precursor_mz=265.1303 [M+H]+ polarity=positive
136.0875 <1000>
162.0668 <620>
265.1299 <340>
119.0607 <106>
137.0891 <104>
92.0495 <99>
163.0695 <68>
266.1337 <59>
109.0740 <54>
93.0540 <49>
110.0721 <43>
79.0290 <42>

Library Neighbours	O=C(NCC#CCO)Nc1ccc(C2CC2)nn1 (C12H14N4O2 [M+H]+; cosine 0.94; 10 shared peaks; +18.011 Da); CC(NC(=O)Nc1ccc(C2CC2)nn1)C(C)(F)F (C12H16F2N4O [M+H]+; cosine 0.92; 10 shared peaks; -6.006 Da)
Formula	C12H16N4O3
Fragments	162.0668 C8H8N3O+, 136.0875 C7H10N3+, 119.0607 C7H7N2+, 79.0290 C4H3N2+
Rdbe	7
Groups	urea
Smiles	O=C(NCC1COCO1)Nc1ccc(C2CC2)nn1
Instrument	Bruker timsTOF Pro 2
Collision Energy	stepped 20/40/60 eV
Ccs	160.7
